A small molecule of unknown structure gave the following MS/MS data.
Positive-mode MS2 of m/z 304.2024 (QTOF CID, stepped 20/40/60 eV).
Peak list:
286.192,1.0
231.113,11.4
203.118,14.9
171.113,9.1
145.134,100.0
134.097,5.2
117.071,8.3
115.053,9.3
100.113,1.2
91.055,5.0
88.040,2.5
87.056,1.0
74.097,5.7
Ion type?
[M+H]+
MolecularFormula:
C17H25N3O2
Compound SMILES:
N(C(=O)C(C)NC(=O)NC1CC1c1ccccc1)C(C)CC
